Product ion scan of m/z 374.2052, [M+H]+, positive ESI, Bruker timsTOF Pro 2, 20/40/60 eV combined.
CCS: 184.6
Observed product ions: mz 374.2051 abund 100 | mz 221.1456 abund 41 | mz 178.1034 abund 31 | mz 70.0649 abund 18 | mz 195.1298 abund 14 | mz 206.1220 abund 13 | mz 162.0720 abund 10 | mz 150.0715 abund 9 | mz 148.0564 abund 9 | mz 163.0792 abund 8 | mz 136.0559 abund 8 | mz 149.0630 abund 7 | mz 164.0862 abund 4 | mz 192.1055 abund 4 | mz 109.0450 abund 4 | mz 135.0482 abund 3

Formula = C21H25F2N3O
Precursor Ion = C21H26F2N3O+
Fragments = 195.1298 C11H16FN2+, 163.0792 C10H10FN+, 150.0715 C9H9FN+, 136.0559 C8H7FN+, 70.0649 C4H8N+
Name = N-{1-[5-fluoro-2-(4-methylpiperazin-1-yl)phenyl]ethyl}-2-(4-fluorophenyl)acetamide
Smiles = c1cc(CC(=O)NC(C)c2cc(F)ccc2N2CCN(C)CC2)ccc1F
